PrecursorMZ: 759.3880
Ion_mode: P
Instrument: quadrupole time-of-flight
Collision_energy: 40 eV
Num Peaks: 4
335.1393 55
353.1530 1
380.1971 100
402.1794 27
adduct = [2M+H]+
neutral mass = 379.1896
formula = C22H25N3O3
fragments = 380.1971 C22H26N3O3+, 335.1393 C20H19N2O3+
smiles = CCNC(=O)c1cccc(CNC(=O)c2ccc3c(c2)C(C)(C)C(=O)N3C)c1
name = N-{[3-(ethylcarbamoyl)phenyl]methyl}-1,3,3-trimethyl-2-oxo-2,3-dihydro-1H-indole-5-carboxamide
